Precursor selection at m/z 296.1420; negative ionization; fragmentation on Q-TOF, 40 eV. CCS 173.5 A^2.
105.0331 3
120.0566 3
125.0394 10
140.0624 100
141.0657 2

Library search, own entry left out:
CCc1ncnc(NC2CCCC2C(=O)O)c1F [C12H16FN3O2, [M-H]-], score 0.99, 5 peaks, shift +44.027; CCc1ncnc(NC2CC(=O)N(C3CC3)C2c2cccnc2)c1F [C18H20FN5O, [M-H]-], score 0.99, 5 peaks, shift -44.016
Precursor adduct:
[M-H]-
Exact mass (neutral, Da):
297.1489
Elemental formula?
C14H20FN3O3
MS2 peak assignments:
140.0624 C6H7FN3-
Neutral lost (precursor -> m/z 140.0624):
C8H12O3
Annotation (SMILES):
CCc1ncnc(NCC(C(=O)O)C2CCOCC2)c1F
Putative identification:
3-[(6-ethyl-5-fluoropyrimidin-4-yl)amino]-2-(oxan-4-yl)propanoic acid
